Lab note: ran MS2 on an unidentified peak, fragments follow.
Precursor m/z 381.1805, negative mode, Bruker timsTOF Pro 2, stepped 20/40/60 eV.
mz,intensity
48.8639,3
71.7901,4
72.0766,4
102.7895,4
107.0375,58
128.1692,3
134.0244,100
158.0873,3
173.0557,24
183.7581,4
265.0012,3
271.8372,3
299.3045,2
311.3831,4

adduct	[M-H]-
neutral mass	382.1893
precursor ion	C22H25N2O4-
fragments	134.0244 C7H4NO2-, 107.0375 C6H5NO-
formula	C22H26N2O4
smiles	c1(O)cccc2c1CCCC2C(=O)N(CC)CC(=O)Nc1ccccc1OC
